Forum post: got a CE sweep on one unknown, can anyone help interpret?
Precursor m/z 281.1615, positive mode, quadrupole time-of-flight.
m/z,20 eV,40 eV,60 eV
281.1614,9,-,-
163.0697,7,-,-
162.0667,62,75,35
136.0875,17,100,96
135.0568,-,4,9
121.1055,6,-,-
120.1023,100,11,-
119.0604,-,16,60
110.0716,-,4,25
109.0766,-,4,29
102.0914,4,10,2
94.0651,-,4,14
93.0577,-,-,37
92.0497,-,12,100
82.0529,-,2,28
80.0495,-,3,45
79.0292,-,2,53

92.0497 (C6H6N+) becomes the base peak at high energy, while 120.1023 (C5H14NO2+) holds that role at low energy.
Question: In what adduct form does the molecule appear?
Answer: [M+H]+
Question: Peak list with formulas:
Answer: 162.0667 C8H8N3O+, 136.0875 C7H10N3+, 120.1023 C5H14NO2+, 119.0604 C7H7N2+, 109.0766 C6H9N2+, 102.0914 C5H12NO+, 94.0651 C6H8N+, 93.0577 C6H7N+
Question: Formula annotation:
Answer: C13H20N4O3
Question: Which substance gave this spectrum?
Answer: 1-(6-cyclopropylpyridazin-3-yl)-3-[3-hydroxy-2-(hydroxymethyl)-2-methylpropyl]urea
Question: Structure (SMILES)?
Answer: CC(CO)(CO)CNC(=O)Nc1ccc(C2CC2)nn1
